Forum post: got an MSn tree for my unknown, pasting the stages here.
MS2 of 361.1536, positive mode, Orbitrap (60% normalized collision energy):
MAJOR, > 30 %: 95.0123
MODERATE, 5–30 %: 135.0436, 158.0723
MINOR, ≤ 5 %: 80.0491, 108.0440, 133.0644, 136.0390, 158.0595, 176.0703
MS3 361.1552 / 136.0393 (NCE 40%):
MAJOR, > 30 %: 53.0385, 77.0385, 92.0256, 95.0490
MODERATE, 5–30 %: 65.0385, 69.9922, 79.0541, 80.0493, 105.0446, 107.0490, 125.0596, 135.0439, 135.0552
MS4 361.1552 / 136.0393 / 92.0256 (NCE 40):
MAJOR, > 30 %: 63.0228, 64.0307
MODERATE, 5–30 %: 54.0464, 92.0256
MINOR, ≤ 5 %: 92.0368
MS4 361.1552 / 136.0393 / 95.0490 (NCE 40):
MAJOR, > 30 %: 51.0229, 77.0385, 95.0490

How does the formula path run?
C22H21N2O3+, minus C15H15NO gives C7H6NO2+, minus CH2NO gives C6H4O+
What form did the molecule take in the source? [M+H]+. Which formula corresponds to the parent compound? C22H20N2O3. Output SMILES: COc1ccc(C(CNC(=O)c2ccco2)c2c[nH]c3ccccc23)cc1.
